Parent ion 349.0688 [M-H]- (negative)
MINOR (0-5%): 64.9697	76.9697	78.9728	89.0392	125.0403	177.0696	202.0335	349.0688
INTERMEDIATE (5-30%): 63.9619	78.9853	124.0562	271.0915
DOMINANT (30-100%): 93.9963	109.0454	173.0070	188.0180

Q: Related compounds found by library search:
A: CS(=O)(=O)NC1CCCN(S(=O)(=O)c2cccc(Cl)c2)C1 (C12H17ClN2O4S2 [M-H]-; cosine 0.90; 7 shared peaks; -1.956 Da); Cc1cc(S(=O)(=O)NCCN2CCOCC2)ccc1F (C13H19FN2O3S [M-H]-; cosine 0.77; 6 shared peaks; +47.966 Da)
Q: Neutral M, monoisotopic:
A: 350.0770
Q: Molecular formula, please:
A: C13H19FN2O4S2
Q: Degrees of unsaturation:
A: 5
Q: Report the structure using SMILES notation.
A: Cc1ccc(S(=O)(=O)N2CCCC(NS(C)(=O)=O)C2)cc1F
Q: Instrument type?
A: Orbitrap ID-X
Q: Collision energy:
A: NCE 45
